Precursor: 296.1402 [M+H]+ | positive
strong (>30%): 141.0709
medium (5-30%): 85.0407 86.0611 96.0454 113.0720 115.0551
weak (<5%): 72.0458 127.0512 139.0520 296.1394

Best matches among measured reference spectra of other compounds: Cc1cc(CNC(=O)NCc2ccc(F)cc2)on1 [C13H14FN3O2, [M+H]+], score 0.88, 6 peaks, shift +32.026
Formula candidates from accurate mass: C14H18FN3O3 (-1.0 ppm), C17H17N3O2 (+2.9 ppm), C12H17F4N3O (+7.3 ppm); 22 CHNOPSFCl formulas within 10 ppm
What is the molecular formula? C17H17N3O2
List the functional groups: urea; benzene ring
Connectivity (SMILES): Cc1noc(C)c1NC(=O)NCc1ccc2ccccc2c1
Compound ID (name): 3-(3,5-dimethyl-1,2-oxazol-4-yl)-1-[(naphthalen-2-yl)methyl]urea
Instrument: Bruker timsTOF Pro 2
Which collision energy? 20/40/60 eV combined
Collision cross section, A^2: 170.3
